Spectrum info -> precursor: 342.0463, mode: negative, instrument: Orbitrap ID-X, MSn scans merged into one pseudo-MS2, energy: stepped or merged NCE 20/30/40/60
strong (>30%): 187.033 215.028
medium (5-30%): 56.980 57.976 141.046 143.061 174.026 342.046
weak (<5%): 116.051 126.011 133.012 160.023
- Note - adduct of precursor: [M-H]-
- Neutral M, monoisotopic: 343.0546
- formula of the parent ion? C17H13ClN3OS-
- What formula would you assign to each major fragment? 215.028 C11H7N2OS-; 187.033 C10H7N2S-; 174.026 C9H6N2S-; 57.976 CNS-; 56.980 C2HS-
- The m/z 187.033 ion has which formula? C10H7N2S-
- Determine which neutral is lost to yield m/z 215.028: C6H6ClN
- Formula: C17H14ClN3OS
- From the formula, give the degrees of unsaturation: 12
- What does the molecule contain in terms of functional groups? amide, thioether, benzene ring, imidazole, aryl chloride
- Any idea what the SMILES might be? O=C(CSc1ncc(-c2ccccc2)[nH]1)Nc1cccc(Cl)c1
